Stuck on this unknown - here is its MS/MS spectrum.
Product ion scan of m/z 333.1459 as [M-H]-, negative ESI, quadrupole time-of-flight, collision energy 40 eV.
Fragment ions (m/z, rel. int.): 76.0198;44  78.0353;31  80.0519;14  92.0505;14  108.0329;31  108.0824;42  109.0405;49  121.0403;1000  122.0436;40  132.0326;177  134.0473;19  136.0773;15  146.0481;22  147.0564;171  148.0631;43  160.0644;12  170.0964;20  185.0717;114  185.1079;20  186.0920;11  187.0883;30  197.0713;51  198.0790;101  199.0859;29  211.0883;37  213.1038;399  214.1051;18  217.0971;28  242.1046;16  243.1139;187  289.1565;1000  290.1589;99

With [M-H]- as the ion type, we get M = 333.1459 + 1.0073 = 334.1532.
50 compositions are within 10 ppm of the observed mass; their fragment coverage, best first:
C17H22N2O5 +0.9 ppm, 96%
C15H19FN6O2 -6.5 ppm, 96%
C16H23N4O2P -8.0 ppm, 96%
Fragment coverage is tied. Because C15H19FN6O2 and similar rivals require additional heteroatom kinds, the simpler C17H22N2O5 is chosen (+0.9 ppm; RDBE 8).
Fragment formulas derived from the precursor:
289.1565 C16H21N2O3-, loss of carbon dioxide (CO2)
243.1139 C14H15N2O2-, loss of C3H6O3
213.1038 C13H13N2O-, loss of C4H8O4
185.0717 C11H9N2O-, loss of C6H12O4
147.0564 C8H7N2O-, loss of C9H14O4
132.0326 C7H4N2O-, loss of C10H17O4
121.0403 C6H5N2O-, loss of C11H16O4
Annotation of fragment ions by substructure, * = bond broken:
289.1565 *c1ccc(C(=O)NC2CC(OCC)C23CCOCC3)nc1
243.1139 *c1ccc(C(=O)NC2CC(*)C23CCOCC3)nc1
121.0403 *NC(=O)c1ccc(*)cn1
Verdict: CCOC1CC(NC(=O)c2ccc(C(=O)O)cn2)C12CCOCC2 (formula C17H22N2O5).
